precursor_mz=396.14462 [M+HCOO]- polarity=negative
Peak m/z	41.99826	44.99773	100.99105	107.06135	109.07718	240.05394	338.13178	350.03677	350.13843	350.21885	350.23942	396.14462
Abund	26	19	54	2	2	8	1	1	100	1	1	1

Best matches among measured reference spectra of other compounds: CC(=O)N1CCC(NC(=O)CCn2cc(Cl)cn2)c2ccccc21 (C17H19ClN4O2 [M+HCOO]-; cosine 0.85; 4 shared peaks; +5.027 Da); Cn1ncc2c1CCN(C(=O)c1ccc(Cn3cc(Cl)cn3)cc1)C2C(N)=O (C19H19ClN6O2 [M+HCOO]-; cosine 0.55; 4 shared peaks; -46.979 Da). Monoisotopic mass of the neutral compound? 351.1462. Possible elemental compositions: C9H21F4N7OS (-0.1 ppm), C16H22ClN5O2 (+0.6 ppm), C19H23F2NOS (-1.2 ppm), C11H22ClF4N5O (+4.3 ppm), C10H22F4N5O2P (+4.8 ppm); 31 CHNOPSFCl formulas within 5 ppm. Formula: C16H22ClN5O2. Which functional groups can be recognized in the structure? amide, alcohol, pyrazole, aryl chloride. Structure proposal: Cc1cc(CC(=O)NC2CC(Cn3cc(Cl)cn3)CC2O)n(C)n1. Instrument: Orbitrap ID-X, MSn scans merged into one pseudo-MS2. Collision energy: stepped or merged NCE 15/20/40/60.
